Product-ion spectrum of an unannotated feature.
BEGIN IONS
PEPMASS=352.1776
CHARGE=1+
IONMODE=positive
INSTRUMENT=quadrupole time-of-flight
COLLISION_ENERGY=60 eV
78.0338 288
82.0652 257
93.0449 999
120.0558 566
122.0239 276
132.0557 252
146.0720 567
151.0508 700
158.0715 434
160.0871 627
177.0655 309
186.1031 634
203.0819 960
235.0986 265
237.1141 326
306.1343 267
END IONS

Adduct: [M+H]+
What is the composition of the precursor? C19H22N5O2+
List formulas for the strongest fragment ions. 203.0819 C11H11N2O2+; 186.1031 C11H12N3+; 160.0871 C9H10N3+; 151.0508 C7H7N2O2+; 93.0449 C5H5N2+
m/z 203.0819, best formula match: C11H11N2O2+
Chemical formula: C19H21N5O2
Inferred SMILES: CCOC(=O)c1ccc(N2CCC(c3nnc4ccccn34)CC2)nc1
What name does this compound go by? ethyl 6-(4-{[1,2,4]triazolo[4,3-a]pyridin-3-yl}piperidin-1-yl)pyridine-3-carboxylate
